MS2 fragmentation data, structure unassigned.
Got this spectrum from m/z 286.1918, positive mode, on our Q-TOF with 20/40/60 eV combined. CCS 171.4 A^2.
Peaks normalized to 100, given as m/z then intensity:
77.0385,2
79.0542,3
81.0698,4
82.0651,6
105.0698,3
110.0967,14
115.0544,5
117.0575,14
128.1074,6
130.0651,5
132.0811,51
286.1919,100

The [M+H]+ assignment implies a neutral mass of 286.1918 - 1.0073 = 285.1845 Da.
Candidate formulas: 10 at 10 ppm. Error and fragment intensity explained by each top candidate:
C17H23N3O +1.4 ppm, 100%
C7H21F2N9O +2.8 ppm, 54%
C10H20FN9 +6.9 ppm, 86%
Final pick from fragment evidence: C17H23N3O, at +1.4 ppm, RDBE 8.
Candidate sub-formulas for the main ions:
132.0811 C9H10N+, loss of C8H14N2O
117.0575 C8H7N+, loss of C9H17N2O
115.0544 C9H7+, loss of C8H17N3O
110.0967 C7H12N+, loss of C10H12N2O
82.0651 C5H8N+, loss of C12H16N2O
Putative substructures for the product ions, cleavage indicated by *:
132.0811 *C1CCNc2ccccc21
117.0575 *CCNc1ccccc1*
110.0967 *C1CN2CCC1CC2
82.0651 *C1CCN(*)CC1
Conclusion: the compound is O=C(NC1CN2CCC1CC2)C1CCNc2ccccc21, formula C17H23N3O.
